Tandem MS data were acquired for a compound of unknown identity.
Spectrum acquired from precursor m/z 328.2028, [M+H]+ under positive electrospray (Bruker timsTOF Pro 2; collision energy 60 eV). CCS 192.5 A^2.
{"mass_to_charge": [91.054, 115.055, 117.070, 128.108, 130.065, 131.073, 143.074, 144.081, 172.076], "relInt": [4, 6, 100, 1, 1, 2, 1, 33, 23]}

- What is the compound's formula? C19H25N3O2
- Structure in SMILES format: Cc1ccc2[nH]c(C(=O)NCC3CN(C4CC4)CCO3)cc2c1C
- Which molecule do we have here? N-[(4-cyclopropylmorpholin-2-yl)methyl]-4,5-dimethyl-1H-indole-2-carboxamide
